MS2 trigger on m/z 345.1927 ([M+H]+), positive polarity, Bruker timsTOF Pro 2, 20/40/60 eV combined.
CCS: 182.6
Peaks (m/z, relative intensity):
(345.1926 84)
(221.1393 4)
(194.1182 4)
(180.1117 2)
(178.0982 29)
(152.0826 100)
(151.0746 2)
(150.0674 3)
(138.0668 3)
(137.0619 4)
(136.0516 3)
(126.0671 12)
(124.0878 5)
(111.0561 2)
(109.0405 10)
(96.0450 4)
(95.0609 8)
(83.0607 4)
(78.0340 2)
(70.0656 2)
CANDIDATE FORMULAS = C18H24N4O3 (+1.7 ppm), C15H28ClF3N2O (+3.5 ppm), C23H24N2O (-10.0 ppm); 43 CHNOPSFCl formulas within 10 ppm
FORMULA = C18H24N4O3
FRAGMENTS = 178.0982 C9H12N3O+; 152.0826 C7H10N3O+; 126.0671 C5H8N3O+; 109.0405 C5H5N2O+; 95.0609 C5H7N2+
GROUPS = methoxy, tertiary amine, benzene ring, piperazine, pyrimidine
SMILES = c1(OC)ccccc1OCCN1CCN(c2nccc(OC)n2)CC1
NAME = 4-methoxy-2-{4-[2-(2-methoxyphenoxy)ethyl]piperazin-1-yl}pyrimidine
